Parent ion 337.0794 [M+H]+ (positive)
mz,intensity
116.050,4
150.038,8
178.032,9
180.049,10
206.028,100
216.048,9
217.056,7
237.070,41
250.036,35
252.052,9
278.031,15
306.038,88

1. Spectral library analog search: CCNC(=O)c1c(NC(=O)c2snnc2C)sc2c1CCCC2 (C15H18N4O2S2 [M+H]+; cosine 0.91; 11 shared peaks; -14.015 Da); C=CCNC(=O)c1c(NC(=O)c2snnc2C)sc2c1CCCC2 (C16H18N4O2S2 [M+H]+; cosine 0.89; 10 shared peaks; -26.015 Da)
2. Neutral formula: C14H16N4O2S2
3. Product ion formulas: 306.038 C13H12N3O2S2+, 237.070 C11H13N2O2S+, 206.028 C10H8NO2S+, 180.049 C9H10NOS+, 178.032 C9H8NOS+, 150.038 C8H8NS+
4. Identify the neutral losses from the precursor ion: CH5N (methylamine) to 306.038
5. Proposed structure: CNC(=O)c1c(NC(=O)c2snnc2C)sc2c1CCCC2
6. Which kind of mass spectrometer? Bruker timsTOF Pro 2
7. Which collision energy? 20/40/60 eV combined
8. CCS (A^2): 180.1
